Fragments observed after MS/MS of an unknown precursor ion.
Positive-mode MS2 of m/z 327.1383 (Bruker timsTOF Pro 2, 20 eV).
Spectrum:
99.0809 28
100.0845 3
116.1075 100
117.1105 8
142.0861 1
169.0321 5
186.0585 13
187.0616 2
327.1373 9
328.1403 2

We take [M+H]+, so the intact neutral weighs 327.1383 - 1.0073 = 326.1310 Da.
Mass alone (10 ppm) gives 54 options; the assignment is C15H22N2O4S, error +3.1 ppm, RDBE 6.
Breaking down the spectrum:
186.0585 C8H12NO2S+, loss of C7H11NO2
169.0321 C8H9O2S+, loss of C7H14N2O2
116.1075 C6H14NO+, loss of C9H9NO3S
99.0809 C6H11O+, loss of C9H12N2O3S
Here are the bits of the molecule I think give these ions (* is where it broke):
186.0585 *NCc1ccc(S(C)(=O)=O)cc1
169.0321 *Cc1ccc(S(C)(=O)=O)cc1
116.1075 *NC(C)C1CCCO1
99.0809 *C(C)C1CCCO1
Note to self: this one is CC(NC(=O)NCc1ccc(S(C)(=O)=O)cc1)C1CCCO1, C15H22N2O4S.
